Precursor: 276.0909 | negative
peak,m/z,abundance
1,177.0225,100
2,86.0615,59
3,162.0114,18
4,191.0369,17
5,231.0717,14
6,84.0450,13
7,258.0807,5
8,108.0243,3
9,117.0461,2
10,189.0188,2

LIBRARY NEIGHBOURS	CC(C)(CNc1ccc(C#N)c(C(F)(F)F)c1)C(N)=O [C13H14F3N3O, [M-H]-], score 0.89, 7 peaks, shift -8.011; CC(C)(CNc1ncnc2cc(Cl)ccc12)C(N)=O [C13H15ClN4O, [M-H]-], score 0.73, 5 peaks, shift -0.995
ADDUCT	[M-H]-
NEUTRAL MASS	277.0982
FORMULA	C14H16ClN3O
PRECURSOR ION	C14H15ClN3O-
FRAGMENTS	177.0225 C9H6ClN2-; 162.0114 C9H5ClN-; 86.0615 C4H8NO-
SMILES	Clc1ccc2c(NCC(C)(C)C(N)=O)ccnc2c1
INSTRUMENT	Bruker timsTOF Pro 2
COLLISION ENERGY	40 eV
CCS	163.4
